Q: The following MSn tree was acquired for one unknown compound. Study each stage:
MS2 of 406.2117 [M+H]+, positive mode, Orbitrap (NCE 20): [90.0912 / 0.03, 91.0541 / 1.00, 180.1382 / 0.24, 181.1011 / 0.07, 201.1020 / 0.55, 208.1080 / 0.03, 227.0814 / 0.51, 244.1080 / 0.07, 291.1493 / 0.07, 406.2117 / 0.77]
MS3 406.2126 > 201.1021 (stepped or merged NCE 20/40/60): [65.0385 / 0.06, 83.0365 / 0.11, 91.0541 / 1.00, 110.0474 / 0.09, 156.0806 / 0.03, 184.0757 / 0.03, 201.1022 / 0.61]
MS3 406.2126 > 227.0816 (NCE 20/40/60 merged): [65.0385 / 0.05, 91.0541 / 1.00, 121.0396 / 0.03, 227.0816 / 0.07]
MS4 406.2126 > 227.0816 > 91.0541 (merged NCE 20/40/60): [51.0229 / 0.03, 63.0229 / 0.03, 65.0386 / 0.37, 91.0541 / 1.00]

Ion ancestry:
C24H28N3O3+ -(C12H15NO2)-> C12H13N2O+
C24H28N3O3+ -(C11H17NO)-> C13H11N2O2+ -(C6H4N2O2)-> C7H7+
Formula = C24H27N3O3
Smiles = CC(C)(COCc1ccccc1)NC(=O)Nc1ccc(=O)n(Cc2ccccc2)c1
